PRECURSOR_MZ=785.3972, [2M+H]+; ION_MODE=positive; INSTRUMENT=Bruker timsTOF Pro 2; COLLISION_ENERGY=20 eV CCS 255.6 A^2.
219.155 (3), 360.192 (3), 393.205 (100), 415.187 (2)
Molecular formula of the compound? C21H24N6O2
Which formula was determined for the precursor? C42H49N12O4+
From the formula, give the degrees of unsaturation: 13
